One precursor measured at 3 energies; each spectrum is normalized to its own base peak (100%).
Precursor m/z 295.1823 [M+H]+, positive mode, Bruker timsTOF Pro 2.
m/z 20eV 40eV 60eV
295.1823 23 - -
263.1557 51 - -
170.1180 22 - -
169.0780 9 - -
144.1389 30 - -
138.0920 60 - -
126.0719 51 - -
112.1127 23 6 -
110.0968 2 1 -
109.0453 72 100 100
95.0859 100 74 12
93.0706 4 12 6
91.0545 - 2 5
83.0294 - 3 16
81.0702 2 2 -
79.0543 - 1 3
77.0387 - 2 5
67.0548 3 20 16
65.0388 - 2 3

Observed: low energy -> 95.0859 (C7H11+) base peak; high energy -> 109.0453 (C7H6F+) base peak.
fragments	263.1557 C15H20FN2O+, 170.1180 C9H16NO2+, 144.1389 C8H18NO+, 126.0719 C7H9FN+, 112.1127 C7H14N+, 109.0453 C7H6F+, 95.0859 C7H11+, 67.0548 C5H7+
formula	C16H23FN2O2
smiles	COCCC1(CNC(=O)NCc2ccc(F)cc2)CCC1
